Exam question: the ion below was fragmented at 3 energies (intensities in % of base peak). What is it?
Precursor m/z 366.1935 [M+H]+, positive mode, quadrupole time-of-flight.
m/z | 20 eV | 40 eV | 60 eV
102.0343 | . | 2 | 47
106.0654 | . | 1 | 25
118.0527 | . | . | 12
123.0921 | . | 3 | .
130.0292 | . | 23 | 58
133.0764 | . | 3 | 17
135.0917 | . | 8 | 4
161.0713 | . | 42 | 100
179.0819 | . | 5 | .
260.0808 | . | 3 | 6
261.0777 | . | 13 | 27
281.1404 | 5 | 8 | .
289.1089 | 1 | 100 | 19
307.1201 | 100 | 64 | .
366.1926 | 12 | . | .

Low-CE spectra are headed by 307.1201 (C17H15N4O2+); high-CE spectra are headed by 161.0713 (C9H9N2O+).
formula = C20H23N5O2
smiles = CC(C)NC(=O)c1cnn2c1CC(CNC(=O)c1ccc(C#N)cc1)CC2
name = 5-{[(4-cyanophenyl)formamido]methyl}-N-(propan-2-yl)-4H,5H,6H,7H-pyrazolo[1,5-a]pyridine-3-carboxamide
